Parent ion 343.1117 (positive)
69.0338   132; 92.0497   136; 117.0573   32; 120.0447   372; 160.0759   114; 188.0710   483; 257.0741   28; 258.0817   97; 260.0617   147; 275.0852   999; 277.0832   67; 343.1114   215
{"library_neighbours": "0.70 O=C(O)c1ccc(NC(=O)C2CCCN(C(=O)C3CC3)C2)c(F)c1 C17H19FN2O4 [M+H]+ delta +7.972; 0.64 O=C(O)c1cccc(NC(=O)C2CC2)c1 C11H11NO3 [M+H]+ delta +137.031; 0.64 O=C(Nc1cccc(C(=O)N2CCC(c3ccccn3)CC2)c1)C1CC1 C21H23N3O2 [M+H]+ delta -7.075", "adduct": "[M+H]+", "candidate_formulas": "C18H18N2O3S (+1.8 ppm), C13H25Cl2N2O2P (+4.0 ppm), C20H19ClO3 (+6.3 ppm), C14H22Cl2F2N2O (-9.7 ppm); 87 CHNOPSFCl formulas within 10 ppm", "formula": "C18H18N2O3S", "smiles": "CS(=O)c1ccc(NC(=O)c2cccc(NC(=O)C3CC3)c2)cc1", "instrument": "Bruker timsTOF Pro 2", "collision_energy": "20/40/60 eV combined", "ccs": "174.4"}
